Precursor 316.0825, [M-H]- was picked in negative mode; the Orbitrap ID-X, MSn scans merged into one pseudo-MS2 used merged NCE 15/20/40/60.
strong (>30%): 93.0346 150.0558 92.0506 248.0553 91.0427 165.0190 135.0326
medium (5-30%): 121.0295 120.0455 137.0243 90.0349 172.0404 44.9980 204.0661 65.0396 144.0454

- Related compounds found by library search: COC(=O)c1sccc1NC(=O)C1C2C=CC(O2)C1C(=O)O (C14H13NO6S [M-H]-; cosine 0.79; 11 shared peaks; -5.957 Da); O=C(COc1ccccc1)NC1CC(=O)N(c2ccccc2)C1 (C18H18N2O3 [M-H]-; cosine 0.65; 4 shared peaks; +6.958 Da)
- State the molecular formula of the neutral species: C16H15NO6
- Best-matching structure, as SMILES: COC(=O)c1ccccc1NC(=O)C1C2C=CC(O2)C1C(=O)O
- Compound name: 3-{[2-(methoxycarbonyl)anilino]carbonyl}-7-oxabicyclo[2.2.1]hept-5-ene-2-carboxylic acid
